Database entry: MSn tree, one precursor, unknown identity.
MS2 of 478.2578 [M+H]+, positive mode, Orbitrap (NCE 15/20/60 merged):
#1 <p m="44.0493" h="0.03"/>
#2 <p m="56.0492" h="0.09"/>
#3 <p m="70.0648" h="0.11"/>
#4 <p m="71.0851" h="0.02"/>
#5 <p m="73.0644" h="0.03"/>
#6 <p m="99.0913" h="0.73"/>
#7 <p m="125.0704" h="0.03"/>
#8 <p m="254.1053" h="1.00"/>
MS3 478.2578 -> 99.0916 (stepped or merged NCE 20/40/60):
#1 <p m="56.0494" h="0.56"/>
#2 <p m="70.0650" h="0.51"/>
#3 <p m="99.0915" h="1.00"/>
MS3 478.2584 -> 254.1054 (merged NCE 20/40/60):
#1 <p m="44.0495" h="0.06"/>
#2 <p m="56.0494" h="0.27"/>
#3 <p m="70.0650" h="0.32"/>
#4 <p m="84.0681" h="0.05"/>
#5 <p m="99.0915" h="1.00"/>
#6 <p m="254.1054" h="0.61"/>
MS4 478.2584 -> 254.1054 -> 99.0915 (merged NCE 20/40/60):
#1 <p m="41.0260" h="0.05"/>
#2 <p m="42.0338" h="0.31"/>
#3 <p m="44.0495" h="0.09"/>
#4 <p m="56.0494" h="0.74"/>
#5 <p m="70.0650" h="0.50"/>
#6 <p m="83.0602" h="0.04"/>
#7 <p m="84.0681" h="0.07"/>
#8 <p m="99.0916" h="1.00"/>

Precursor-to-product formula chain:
C24H37ClN5O3+ -(C19H26ClN3O3)-> C5H11N2+
C24H37ClN5O3+ -(C12H20N2O2)-> C12H17ClN3O+ -(C7H6ClNO)-> C5H11N2+
- Formula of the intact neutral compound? C24H36ClN5O3
- Putative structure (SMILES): CCC(CC)C(=O)N1CCC(NC(=O)N2CCN(CC(=O)Nc3ccccc3Cl)CC2)CC1
